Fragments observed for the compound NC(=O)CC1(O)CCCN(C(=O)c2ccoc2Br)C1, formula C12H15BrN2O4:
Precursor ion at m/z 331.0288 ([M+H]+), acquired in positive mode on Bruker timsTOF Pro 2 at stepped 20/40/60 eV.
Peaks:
m/z 331.029 | y 11.6; m/z 314.002 | y 2.1; m/z 313.018 | y 20.5; m/z 295.991 | y 20.8; m/z 267.997 | y 9.0
m/z 172.924 | y 100.0; m/z 144.929 | y 2.2; m/z 141.103 | y 5.4; m/z 130.913 | y 13.9; m/z 124.076 | y 5.1
m/z 116.934 | y 9.5; m/z 106.913 | y 3.6; m/z 96.081 | y 5.4
CCS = 158.1
